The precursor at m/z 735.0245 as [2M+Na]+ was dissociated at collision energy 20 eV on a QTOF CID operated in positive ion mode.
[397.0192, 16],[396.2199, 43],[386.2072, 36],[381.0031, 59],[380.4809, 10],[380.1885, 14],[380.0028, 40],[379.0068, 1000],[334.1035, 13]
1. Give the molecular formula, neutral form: C13H13ClN4O2S2
